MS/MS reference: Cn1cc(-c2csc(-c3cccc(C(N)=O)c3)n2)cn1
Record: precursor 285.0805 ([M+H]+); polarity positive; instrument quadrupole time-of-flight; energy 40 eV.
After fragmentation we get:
LARGE, 30-100%: [285.0807 [C14H13N4OS+], 242.0671, 240.0596 [C13H10N3S+], 174.0377, 164.0170, 147.0556, 139.0329, 112.0218, 106.0528, 98.0061, 95.0604]
MEDIUM, 5-30%: [237.0774, 217.0430, 199.0331, 124.0094, 121.0109]
Ion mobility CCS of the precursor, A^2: 167.5
